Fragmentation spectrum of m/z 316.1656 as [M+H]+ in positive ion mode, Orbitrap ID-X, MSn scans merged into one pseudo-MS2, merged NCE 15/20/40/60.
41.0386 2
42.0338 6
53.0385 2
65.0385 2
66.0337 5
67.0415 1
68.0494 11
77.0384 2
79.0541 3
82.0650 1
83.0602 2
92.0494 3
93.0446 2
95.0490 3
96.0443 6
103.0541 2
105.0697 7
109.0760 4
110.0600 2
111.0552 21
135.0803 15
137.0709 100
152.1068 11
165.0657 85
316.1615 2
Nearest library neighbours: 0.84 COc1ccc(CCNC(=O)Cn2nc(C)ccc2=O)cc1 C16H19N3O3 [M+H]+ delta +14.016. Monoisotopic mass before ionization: 315.1583. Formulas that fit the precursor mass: C17H21N3O3 (+0.1 ppm), C13H25F3NO2P (+2.6 ppm), C12H22ClN7O (+2.8 ppm), C10H18FN9O2 (+5.0 ppm); 16 CHNOPSFCl formulas within 5 ppm. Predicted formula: C17H21N3O3. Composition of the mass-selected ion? C17H22N3O3+. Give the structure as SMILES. COc1ccccc1CCNC(=O)C(C)n1nc(C)ccc1=O.
